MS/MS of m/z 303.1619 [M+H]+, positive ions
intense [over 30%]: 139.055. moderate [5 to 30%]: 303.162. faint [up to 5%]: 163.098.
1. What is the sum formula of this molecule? C16H19FN4O
2. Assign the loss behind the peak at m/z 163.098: C8H9FO
3. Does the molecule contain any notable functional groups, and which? methoxy; tertiary amine; benzene ring; piperazine; pyrimidine; aryl fluoride
4. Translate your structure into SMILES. C1CN(c2ncccn2)CCN1Cc1ccc(OC)c(F)c1
5. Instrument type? Orbitrap ID-X
6. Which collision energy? NCE 20
